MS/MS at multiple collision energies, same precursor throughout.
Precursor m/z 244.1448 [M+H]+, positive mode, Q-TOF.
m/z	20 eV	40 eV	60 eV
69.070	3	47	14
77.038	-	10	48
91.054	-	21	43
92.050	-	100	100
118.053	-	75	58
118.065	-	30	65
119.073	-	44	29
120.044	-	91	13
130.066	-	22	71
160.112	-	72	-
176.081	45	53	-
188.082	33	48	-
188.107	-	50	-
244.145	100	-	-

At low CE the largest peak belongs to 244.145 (C14H18N3O+); by high CE, 92.050 (C6H6N+) is largest.
FRAGMENTS	188.082 C10H10N3O+; 176.081 C9H10N3O+; 160.112 C11H14N+; 130.066 C9H8N+; 119.073 C8H9N+; 118.065 C8H8N+; 118.053 C7H6N2+; 92.050 C6H6N+
FORMULA	C14H17N3O
SMILES	n1nc(-c2cccc(NCC3CC3C)c2)oc1C
